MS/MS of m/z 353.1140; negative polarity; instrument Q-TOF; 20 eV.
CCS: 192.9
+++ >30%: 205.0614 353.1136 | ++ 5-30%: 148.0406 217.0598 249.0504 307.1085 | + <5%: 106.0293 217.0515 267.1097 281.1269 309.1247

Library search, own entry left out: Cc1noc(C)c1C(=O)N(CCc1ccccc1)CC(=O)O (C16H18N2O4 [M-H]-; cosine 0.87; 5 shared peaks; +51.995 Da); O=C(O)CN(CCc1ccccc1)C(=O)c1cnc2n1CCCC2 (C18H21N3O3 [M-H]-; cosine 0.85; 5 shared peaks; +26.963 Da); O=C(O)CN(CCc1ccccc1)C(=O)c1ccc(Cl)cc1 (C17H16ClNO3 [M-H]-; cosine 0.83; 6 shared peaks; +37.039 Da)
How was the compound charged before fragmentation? [M-H]-
Formula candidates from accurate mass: C19H18N2O5 (-0.8 ppm), C22H17F3O (-5.3 ppm), C17H15FN6O2 (-7.8 ppm), C20H16F2N2O2 (+9.3 ppm); 93 CHNOPSFCl formulas within 10 ppm
So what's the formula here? C19H18N2O5
Formula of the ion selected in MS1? C19H17N2O5-
Fragment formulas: 307.1085 C18H15N2O3-, 249.0504 C11H9N2O5-, 217.0598 C11H9N2O3-, 205.0614 C10H9N2O3-, 148.0406 C8H6NO2-
Which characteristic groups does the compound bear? carboxylic acid, amide, lactam, benzene ring
Enter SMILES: O=C(O)CN(CCc1ccccc1)C(=O)c1ccc2c(c1)NC(=O)CO2
Compound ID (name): 2-[1-(3-oxo-3,4-dihydro-2H-1,4-benzoxazin-6-yl)-N-(2-phenylethyl)formamido]acetic acid
